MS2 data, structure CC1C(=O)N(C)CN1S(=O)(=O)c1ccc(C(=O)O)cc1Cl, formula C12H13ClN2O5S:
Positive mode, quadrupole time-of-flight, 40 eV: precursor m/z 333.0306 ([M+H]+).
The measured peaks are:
86.060 / 5% "C4H8NO+"; 99.000 / 24%; 99.056 / 100% "C4H7N2O+"; 106.066 / 4%; 111.000 / 10% "C6H4Cl+"; 113.071 / 34% "C5H9N2O+"; 134.061 / 33%; 138.994 / 11% "C7H4ClO+"; 154.990 / 34% "C7H4ClO2+"; 182.995 / 6%
